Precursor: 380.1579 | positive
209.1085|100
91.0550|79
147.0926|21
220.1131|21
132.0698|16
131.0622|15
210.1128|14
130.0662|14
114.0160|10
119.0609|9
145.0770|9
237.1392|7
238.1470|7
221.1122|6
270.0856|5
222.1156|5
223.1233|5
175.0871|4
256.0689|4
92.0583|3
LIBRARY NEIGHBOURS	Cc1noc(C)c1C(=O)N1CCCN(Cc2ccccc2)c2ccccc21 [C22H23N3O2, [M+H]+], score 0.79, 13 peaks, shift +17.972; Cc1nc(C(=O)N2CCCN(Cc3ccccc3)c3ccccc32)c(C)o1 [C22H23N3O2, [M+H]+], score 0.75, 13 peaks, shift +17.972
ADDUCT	[M+H]+
CANDIDATE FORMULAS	C21H24ClF2NO (-2.2 ppm), C22H19F2N3O (+2.7 ppm), C17H22FN5O2S (+7.4 ppm); 90 CHNOPSFCl formulas within 10 ppm
FORMULA	C22H19F2N3O
PRECURSOR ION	C22H20F2N3O+
SMILES	c1cccc2c1N(Cc1ccccc1)CCCN2C(=O)c1ncc(F)cc1F
INSTRUMENT	Bruker timsTOF Pro 2
COLLISION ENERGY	60 eV
CCS	180.6
